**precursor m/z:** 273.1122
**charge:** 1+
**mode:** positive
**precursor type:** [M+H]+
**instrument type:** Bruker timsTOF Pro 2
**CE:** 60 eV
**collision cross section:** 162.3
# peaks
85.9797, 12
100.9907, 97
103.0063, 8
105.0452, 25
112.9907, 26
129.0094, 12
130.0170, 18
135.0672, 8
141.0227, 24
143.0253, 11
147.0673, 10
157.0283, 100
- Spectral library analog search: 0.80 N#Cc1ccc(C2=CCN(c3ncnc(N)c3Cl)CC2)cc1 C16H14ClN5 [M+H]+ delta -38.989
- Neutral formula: C11H17ClN4O2
- What's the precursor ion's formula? C11H18ClN4O2+
- What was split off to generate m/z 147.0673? C4H11ClO2
- Top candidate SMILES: COCC1CN(c2ncnc(N)c2Cl)CC(C)O1
